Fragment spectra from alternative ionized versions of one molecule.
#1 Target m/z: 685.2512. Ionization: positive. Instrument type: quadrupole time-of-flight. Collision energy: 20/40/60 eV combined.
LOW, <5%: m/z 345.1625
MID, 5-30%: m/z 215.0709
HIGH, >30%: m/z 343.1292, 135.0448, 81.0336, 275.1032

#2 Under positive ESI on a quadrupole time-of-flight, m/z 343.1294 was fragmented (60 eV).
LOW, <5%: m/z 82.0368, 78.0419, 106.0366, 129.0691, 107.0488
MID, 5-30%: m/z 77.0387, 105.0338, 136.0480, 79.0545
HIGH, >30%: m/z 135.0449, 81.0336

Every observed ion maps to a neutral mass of 342.1220 from 685.2512 as [2M+H]+, 342.1221 from 343.1294 as [M+H]+.
formula: C18H18N2O5
fragments: from the [2M+H]+ precursor, 343.1292 C18H19N2O5+, 275.1032 C14H15N2O4+, 215.0709 C13H11O3+, 135.0448 C8H7O2+, 81.0336 C5H5O+
smiles: O=C(NCc1ccc2c(c1)OCO2)C1CC(=O)N(Cc2ccco2)C1
name: N-[(1,3-dioxaindan-5-yl)methyl]-1-[(furan-2-yl)methyl]-5-oxopyrrolidine-3-carboxamide
